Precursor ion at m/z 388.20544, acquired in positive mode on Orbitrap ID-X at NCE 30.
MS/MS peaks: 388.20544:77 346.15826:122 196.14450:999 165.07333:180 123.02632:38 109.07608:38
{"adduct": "[M+H]+", "formula": "C21H29N3O2S", "smiles": "CC(C)Sc1ccc(CC(=O)N2CCC(c3nnc(C(C)C)o3)CC2)cc1"}
